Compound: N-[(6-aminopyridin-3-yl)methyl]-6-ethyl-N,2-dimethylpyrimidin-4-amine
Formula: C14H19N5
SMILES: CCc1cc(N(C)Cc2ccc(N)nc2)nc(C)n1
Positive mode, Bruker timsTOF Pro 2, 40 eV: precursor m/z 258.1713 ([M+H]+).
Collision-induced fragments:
107.0610:100[C6H7N2+] 152.1189:97[C8H14N3+] 111.0921:17 80.0495:16[C5H6N+] 137.0948:10[C7H11N3+] 94.0658:10[C6H8N+] 92.0372:5[C5H4N2+]
